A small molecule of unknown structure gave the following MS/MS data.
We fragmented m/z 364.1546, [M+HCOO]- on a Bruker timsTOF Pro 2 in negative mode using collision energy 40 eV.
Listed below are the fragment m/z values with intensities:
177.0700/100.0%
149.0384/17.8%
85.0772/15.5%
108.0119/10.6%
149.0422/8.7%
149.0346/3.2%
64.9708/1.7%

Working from [M+HCOO]-: M = 364.1546 - 44.9982 = 319.1564 Da.
Mass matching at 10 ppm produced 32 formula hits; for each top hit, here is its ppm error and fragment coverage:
C13H25N3O4S -0.6 ppm, 98%
C14H21N7S -4.8 ppm, 100%
C9H21N9O2S +7.8 ppm, 100%
C11H22FN7OS -8.3 ppm, 100%
Fragment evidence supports C13H25N3O4S and C14H21N7S equally; accepted formula C13H25N3O4S at -0.6 ppm with RDBE 3.
Diagnostic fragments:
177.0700 C6H13N2O2S-, loss of C8H13NO4
149.0384 C4H9N2O2S-, loss of C10H17NO4
108.0119 C2H6NO2S-, loss of C12H20N2O4
85.0772 C4H9N2-, loss of C10H17NO6S
Annotation: CCS(=O)(=O)N1CCN(C(=O)NC2CCCOCC2)CC1, C13H25N3O4S
